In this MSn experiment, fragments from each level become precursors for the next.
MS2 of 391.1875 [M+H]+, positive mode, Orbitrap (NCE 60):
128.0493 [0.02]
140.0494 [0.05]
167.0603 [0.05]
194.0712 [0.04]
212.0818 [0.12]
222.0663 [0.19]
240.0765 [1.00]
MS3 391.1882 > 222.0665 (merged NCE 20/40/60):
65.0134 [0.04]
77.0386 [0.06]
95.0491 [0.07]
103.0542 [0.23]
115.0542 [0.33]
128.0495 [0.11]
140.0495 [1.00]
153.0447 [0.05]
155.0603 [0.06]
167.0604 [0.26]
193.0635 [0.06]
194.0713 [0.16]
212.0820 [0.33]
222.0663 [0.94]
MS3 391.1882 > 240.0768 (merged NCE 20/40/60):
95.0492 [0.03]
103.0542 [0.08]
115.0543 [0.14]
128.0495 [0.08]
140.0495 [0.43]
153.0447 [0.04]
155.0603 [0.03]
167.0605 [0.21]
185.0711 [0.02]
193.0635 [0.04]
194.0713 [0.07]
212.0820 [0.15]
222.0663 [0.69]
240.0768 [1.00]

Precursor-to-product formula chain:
C21H23N6O2+ -(C8H15N3O)-> C13H8N3O+
FORMULA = C21H22N6O2
SMILES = O=C(c1cnn2c(-c3ccccc3)ccnc12)N1CCC(N2CCNC2=O)CC1
